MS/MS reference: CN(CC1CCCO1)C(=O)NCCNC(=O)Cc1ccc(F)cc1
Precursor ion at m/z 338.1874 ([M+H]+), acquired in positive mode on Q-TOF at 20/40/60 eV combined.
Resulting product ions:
85.0653 11 C5H9O+
87.0557 30 C3H7N2O+
109.0453 23 C7H6F+
114.0918 12 C6H12NO+
116.1075 100 C6H14NO+
142.0867 14 C7H12NO2+
223.0884 9 C11H12FN2O2+
338.1880 21 C17H25FN3O3+
